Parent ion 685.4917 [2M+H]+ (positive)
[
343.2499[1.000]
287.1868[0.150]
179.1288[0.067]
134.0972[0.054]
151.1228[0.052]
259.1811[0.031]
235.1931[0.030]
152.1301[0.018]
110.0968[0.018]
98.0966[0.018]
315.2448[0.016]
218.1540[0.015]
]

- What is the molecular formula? C20H30N4O
- Formula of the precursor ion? C40H61N8O2+
- Formula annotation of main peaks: 343.2499 C20H31N4O+, 287.1868 C16H23N4O+, 235.1931 C13H23N4+, 179.1288 C9H15N4+, 134.0972 C9H12N+
- Can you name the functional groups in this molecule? secondary amine; benzene ring
- Assigned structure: c1ccc(OC2CCCCC2NCc2cn(C(C)(C)C)nn2)cc1C
- Which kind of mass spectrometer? Bruker timsTOF Pro 2
- Which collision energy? stepped 20/40/60 eV
- Collision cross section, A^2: 264.9
